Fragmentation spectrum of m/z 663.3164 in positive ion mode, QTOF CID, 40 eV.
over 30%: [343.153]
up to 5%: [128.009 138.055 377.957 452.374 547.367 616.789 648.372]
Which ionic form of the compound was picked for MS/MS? [2M+Na]+
Monoisotopic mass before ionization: 320.1637
What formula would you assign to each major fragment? 343.153 C19H20N4NaO+
State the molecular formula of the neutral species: C19H20N4O
Identify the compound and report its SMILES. CN1C(=O)CC(CNCc2cccc(C#N)c2)C1c1ccncc1
